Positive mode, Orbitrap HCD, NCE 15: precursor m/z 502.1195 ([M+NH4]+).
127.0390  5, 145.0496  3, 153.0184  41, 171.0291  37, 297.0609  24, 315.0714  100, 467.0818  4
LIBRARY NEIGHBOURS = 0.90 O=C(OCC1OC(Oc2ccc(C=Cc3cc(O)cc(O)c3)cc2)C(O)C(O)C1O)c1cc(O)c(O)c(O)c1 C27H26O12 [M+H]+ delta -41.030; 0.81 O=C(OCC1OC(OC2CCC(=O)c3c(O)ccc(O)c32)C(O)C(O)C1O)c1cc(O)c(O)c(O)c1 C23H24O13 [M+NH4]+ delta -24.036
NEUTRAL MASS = 484.0853
FORMULA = C20H20O14
PRECURSOR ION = C20H24NO14+
FRAGMENTS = 467.0818 C20H19O13+, 315.0714 C13H15O9+, 297.0609 C13H13O8+, 171.0291 C7H7O5+, 153.0184 C7H5O4+, 145.0496 C6H9O4+, 127.0390 C6H7O3+
CLASS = Tannins
GROUPS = ester; phenol; alcohol; glycoside; benzene ring
SMILES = C1(O)C(OC(=O)c2cc(O)c(O)c(O)c2)OC(COC(=O)c2cc(O)c(O)c(O)c2)C(O)C1O
